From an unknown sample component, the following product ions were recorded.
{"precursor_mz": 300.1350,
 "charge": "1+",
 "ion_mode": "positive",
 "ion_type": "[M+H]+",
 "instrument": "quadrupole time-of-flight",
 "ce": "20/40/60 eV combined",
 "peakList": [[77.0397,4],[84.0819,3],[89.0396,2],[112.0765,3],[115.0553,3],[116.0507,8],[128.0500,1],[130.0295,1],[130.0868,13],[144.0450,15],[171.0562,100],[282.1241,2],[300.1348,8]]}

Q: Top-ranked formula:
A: C16H17N3O3
Q: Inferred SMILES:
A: O=C(O)C1CCCN(C(=O)c2c[nH]nc2-c2ccccc2)C1
